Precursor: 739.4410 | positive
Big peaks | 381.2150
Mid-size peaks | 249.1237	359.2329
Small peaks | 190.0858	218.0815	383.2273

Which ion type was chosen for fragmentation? [2M+Na]+
State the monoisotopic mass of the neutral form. 358.2256
Anyone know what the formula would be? C21H30N2O3
Q: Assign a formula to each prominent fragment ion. 381.2150 C21H30N2NaO3+, 249.1237 C13H17N2O3+
What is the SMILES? CN(C(=O)COc1ccc(N2CCCC2=O)cc1)C1CCCCCCC1
Instrument: Bruker timsTOF Pro 2
CE: 60 eV
CCS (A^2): 272.8
